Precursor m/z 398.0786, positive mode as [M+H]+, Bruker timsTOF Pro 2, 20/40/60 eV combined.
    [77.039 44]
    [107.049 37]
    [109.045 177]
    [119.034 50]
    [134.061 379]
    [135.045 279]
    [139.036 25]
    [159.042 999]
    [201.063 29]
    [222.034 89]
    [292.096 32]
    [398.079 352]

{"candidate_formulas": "C17H14F3N3O3S (+1.3 ppm), C14H19Cl2F2N5S (+1.8 ppm), C10H17FN7O5PS (-5.1 ppm), C11H15Cl2F2N9O (-7.9 ppm), C9H15F4N5O6S (+8.6 ppm); 195 CHNOPSFCl formulas within 10 ppm", "formula": "C17H14F3N3O3S", "fragments": "159.042 C8H6F3+; 109.045 C7H6F+; 107.049 C7H7O+; 77.039 C6H5+", "rdbe": "11", "groups": "sulfone; methoxy; benzene ring; trifluoromethyl", "smiles": "COc1ccc(-c2nc(S(=O)(=O)Cc3ccc(C(F)(F)F)cc3)n[nH]2)cc1"}
